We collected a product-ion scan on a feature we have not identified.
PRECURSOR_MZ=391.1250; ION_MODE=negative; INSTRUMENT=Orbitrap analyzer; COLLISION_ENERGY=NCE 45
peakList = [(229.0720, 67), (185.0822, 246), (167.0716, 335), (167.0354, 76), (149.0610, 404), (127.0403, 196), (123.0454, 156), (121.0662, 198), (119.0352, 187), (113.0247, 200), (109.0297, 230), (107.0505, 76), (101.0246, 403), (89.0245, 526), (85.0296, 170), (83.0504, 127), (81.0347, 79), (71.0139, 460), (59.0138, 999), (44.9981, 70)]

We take [M-H]-, so the intact neutral weighs 391.1250 + 1.0073 = 392.1323 Da.
With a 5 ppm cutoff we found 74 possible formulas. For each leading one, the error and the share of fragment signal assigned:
C11H21N8O6P +0.3 ppm, 100%
C16H24O11 +1.1 ppm, 100%
C17H28O6S2 -1.2 ppm, 100%
C15H22F2N4O4S -1.8 ppm, 100%
C17H20N4O7 -2.4 ppm, 100%
Rather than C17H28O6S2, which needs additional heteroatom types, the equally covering C16H24O11 is selected (+1.1 ppm, RDBE 5).
Fragment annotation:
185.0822 C9H13O4-, loss of C7H10O7
167.0716 C9H11O3-, loss of C7H12O8
149.0610 C9H9O2-, loss of C7H14O9
113.0247 C5H5O3-, loss of C11H18O8; hexuronic-acid or hexose ring fragment
109.0297 C6H5O2-, loss of C10H18O9
101.0246 C4H5O3-, loss of C12H18O8
89.0245 C3H5O3-, loss of C13H18O8
71.0139 C3H3O2-, loss of C13H20O9
59.0138 C2H3O2-, loss of C14H20O9; acetate or sugar cross-ring ion
Annotated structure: Shanzhiside (C16H24O11), CC1(O)CC(O)C2C(C(=O)O)=COC(OC3OC(CO)C(O)C(O)C3O)C21
Compound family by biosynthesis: Terpenoids > Monoterpenoids > Iridoids monoterpenoids
Occurrence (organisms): Gardenia jasminoides, Barleria lupulina, Phlomoides hamosa, among others
